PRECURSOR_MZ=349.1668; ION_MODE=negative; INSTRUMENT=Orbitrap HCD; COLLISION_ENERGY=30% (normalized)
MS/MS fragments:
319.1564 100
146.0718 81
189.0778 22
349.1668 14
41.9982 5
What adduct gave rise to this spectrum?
[M-H]-
Deduce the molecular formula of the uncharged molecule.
C20H22N4O2
What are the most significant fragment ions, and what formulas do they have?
319.1564 C19H19N4O-; 189.0778 C9H9N4O-; 146.0718 C8H8N3-; 41.9982 CNO-
Which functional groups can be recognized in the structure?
amide; alcohol; benzene ring; pyridine; pyrrolidine; pyrazole
Inferred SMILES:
Cc1cc(C(=O)N2CCC(CO)(c3ccccc3)C2)c2c(C)[nH]nc2n1
